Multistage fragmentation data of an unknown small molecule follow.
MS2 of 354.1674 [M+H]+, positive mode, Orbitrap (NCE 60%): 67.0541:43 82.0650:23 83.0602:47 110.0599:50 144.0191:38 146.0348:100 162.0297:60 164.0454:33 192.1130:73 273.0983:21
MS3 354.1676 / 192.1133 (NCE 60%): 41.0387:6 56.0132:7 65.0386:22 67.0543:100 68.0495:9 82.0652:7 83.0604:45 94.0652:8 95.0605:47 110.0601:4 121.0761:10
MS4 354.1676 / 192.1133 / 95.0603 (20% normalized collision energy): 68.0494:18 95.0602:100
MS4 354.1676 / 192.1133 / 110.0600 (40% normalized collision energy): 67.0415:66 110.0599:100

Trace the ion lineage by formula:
C17H20N7O2+, minus C7H6N4O gives C10H14N3O+, minus C5H7NO gives C5H7N2+
C17H20N7O2+, minus C7H6N4O gives C10H14N3O+, minus C4H6N2 gives C6H8NO+
{"formula": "C17H19N7O2", "smiles": "Cc1cnn(C2CCCN(C(=O)c3ccnc4c(C(N)=O)cnn34)C2)c1"}
